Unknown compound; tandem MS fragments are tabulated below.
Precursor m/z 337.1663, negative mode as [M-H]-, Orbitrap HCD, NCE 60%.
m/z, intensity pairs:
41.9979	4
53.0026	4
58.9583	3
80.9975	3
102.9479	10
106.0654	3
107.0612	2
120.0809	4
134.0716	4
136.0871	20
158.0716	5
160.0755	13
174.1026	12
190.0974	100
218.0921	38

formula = C19H22N4O2
smiles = Cc1ccc(N2CC(C(=O)Nc3c4c(nn3C)CCC4)CC2=O)cc1
